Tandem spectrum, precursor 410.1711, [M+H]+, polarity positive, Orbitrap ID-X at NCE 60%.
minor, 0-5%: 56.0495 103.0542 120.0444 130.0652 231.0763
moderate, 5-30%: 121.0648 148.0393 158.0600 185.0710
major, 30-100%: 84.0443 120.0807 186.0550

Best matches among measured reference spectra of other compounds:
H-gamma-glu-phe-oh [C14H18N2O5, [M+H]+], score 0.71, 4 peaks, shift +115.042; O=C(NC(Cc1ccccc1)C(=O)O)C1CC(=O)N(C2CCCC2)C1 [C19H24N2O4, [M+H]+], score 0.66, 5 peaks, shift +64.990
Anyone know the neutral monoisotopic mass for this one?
409.1638
Deduce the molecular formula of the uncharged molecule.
C22H23N3O5
Fragmentation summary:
186.0550 C11H8NO2+, 185.0710 C11H9N2O+, 148.0393 C8H6NO2+, 120.0807 C8H10N+, 84.0443 C4H6NO+
Propose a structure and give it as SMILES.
COC(=O)C(Cc1ccccc1)NC(=O)CCC1NC(=O)c2ccccc2NC1=O
